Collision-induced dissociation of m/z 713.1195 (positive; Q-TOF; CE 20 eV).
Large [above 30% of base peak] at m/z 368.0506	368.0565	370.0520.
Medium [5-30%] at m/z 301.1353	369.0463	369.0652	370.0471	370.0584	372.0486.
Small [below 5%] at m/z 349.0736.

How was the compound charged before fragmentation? [2M+Na]+. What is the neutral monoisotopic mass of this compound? 345.0647. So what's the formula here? C14H17Cl2N3O3.
